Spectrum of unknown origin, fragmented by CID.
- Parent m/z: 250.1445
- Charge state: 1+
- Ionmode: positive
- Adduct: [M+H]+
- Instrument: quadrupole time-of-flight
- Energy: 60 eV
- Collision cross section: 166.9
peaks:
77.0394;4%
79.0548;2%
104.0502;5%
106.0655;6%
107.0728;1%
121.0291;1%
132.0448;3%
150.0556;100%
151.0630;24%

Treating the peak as [M+H]+ leaves a neutral of 250.1445 - 1.0073 = 249.1372 Da.
Formula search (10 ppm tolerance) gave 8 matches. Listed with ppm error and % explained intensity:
C14H19NO3 +2.9 ppm, 96%
C12H16FN5 -7.0 ppm, 9%
C8H20N5O2P +7.1 ppm, 7%
C7H16FN7O2 +9.1 ppm, 89%
Selected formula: C14H19NO3 (error +2.9 ppm, RDBE 6).
Fragment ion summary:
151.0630 C8H9NO2+, loss of C6H11O
150.0556 C8H8NO2+, loss of C6H12O
106.0655 C7H8N+, loss of C7H12O3
104.0502 C7H6N+, loss of C7H14O3
77.0394 C6H5+, loss of C8H15NO3; phenyl
We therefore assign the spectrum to CN(C)c1cccc(C(=O)OCC2CCCO2)c1, a compound of formula C14H19NO3.
